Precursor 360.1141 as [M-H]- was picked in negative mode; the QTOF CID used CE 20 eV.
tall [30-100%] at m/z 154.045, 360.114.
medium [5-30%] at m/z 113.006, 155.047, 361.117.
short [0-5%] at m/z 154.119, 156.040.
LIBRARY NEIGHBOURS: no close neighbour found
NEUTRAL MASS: 361.1209
CANDIDATE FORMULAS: C15H27Cl2F2NS (+1.2 ppm), C16H19N5O3S (+1.4 ppm), C14H21F2N5S2 (+2.0 ppm), C16H16FN5O4 (+7.6 ppm); 88 CHNOPSFCl formulas within 10 ppm
FORMULA: C16H19N5O3S
PRECURSOR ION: C16H18N5O3S-
FRAGMENTS: 154.045 C6H8N3S-
RDBE: 10
SMILES: C=CCn1c(C)nnc1SCCC(=O)Nc1cccc([N+](=O)[O-])c1C
